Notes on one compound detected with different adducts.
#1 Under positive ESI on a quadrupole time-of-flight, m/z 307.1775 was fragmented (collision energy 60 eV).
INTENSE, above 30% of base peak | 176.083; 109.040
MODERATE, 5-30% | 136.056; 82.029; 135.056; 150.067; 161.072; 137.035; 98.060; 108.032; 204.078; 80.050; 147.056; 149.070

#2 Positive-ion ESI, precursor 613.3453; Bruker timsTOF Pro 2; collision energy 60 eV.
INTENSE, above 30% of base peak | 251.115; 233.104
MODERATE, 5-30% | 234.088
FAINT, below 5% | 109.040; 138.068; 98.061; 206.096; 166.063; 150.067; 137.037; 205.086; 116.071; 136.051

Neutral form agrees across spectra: 306.1702 from 307.1775 as [M+H]+, 306.1690 from 613.3453 as [2M+H]+.
1. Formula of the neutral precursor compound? C15H22N4O3
2. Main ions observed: from the [2M+H]+ precursor, 251.115 C11H15N4O3+; 234.088 C11H12N3O3+; 233.104 C11H13N4O2+
3. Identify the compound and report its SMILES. COc1cc(C(=O)NCC2CC(=O)N(C(C)(C)C)C2)ncn1
